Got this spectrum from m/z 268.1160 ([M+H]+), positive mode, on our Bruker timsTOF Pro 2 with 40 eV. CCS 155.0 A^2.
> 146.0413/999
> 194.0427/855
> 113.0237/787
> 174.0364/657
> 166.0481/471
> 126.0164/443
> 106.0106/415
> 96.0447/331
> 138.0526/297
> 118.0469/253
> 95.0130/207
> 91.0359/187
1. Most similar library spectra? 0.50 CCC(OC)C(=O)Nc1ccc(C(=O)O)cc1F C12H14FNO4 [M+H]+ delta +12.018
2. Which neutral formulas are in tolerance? C11H16F3NO3 (+1.9 ppm), C7H15F2N7S (+3.6 ppm), C9H16ClF2N5 (+9.3 ppm); 14 CHNOPSFCl formulas within 10 ppm
3. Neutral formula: C11H16F3NO3
4. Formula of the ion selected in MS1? C11H17F3NO3+
5. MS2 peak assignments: 194.0427 C7H7F3NO2+, 174.0364 C7H6F2NO2+, 166.0481 C6H7F3NO+, 146.0413 C6H6F2NO+, 113.0237 C5H5O3+
6. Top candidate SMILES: CCCCN(CC(F)(F)F)C(=O)C1CC1C(=O)O
